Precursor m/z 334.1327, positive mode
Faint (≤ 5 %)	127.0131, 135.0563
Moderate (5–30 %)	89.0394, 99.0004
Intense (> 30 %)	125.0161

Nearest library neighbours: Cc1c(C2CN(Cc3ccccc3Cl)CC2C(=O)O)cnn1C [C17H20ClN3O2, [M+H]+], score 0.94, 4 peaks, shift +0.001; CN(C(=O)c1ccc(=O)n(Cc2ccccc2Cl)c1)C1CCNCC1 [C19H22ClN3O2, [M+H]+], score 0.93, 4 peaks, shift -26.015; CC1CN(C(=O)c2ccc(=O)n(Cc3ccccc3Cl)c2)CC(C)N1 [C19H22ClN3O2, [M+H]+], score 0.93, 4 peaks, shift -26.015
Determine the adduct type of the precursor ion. [M+H]+
Molecular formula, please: C17H20ClN3O2
Assign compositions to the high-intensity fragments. 125.0161 C7H6Cl+, 89.0394 C7H5+
Anything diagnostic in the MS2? 125.0161 = chlorobenzyl
Annotated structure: CC1Cc2c(C(=O)N(C)Cc3ccc(Cl)cc3)n[nH]c2C(C)O1
Instrument: Bruker timsTOF Pro 2
Collision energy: 60 eV
